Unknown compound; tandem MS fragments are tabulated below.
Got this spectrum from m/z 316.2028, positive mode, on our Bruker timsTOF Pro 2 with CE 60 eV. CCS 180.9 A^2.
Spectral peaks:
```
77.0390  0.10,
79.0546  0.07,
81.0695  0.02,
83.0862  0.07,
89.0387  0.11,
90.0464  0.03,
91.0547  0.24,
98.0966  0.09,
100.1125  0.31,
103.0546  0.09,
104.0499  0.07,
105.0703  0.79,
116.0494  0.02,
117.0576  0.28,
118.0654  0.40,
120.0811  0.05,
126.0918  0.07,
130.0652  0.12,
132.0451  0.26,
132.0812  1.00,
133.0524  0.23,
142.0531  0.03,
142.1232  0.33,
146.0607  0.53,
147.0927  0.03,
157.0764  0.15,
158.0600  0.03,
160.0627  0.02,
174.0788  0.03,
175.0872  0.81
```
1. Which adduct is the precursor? [M+H]+
2. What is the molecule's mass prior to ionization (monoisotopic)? 315.1947
3. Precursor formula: C18H26N3O2+
4. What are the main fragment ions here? 175.0872 C10H11N2O+, 146.0607 C9H8NO+, 142.1232 C8H16NO+, 132.0812 C9H10N+, 118.0654 C8H8N+
5. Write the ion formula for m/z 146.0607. C9H8NO+
6. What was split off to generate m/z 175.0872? C8H15NO
7. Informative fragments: 91.0547 = benzyl/tropylium
8. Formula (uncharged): C18H25N3O2
9. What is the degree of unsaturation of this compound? 8
10. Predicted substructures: amide; lactam; aniline nitrogen; benzene ring
11. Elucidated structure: CC(CC(=O)N1CCCCCC1)Nc1ccc2c(c1)C(=O)NC2
